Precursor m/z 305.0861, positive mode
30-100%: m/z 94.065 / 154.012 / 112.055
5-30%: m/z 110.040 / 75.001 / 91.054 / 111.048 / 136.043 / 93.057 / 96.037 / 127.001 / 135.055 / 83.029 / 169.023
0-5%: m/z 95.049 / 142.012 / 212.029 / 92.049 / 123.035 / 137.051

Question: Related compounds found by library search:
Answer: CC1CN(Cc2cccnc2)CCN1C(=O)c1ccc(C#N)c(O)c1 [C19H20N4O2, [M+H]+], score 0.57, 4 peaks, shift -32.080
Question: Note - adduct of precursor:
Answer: [M+H]+
Question: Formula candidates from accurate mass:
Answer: C14H13FN4OS (-1.9 ppm), C8H21ClN4O2S2 (-2.0 ppm), C6H15ClF2N8S (-2.9 ppm), C9H22ClN2O3PS (+3.6 ppm); 29 CHNOPSFCl formulas within 5 ppm
Question: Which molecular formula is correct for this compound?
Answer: C14H13FN4OS
Question: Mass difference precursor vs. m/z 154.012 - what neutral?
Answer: C7H9N3O
Question: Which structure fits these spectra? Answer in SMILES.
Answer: O=C(NNC(=S)Nc1ccc(F)cc1)Nc1ccccc1
Question: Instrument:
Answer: Orbitrap ID-X
Question: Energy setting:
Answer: NCE 60%
